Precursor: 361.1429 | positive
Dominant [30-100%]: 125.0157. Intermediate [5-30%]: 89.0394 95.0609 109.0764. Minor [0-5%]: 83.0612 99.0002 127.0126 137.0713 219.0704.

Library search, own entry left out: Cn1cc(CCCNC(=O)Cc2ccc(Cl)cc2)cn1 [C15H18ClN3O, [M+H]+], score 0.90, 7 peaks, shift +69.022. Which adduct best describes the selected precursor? [M+H]+. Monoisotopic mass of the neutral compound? 360.1353. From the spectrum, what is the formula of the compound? C18H21ClN4O2. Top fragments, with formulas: 137.0713 C7H9N2O+, 125.0157 C7H6Cl+, 109.0764 C6H9N2+, 95.0609 C5H7N2+, 89.0394 C7H5+. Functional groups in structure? amide, lactam, benzene ring, piperazine, imidazole, aryl chloride. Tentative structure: Cn1cncc1CCC(=O)N1CCN(Cc2ccc(Cl)cc2)C(=O)C1. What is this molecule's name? 1-[(4-chlorophenyl)methyl]-4-[3-(1-methyl-1H-imidazol-5-yl)propanoyl]piperazin-2-one. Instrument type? Bruker timsTOF Pro 2. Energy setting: 60 eV. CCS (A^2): 174.6.
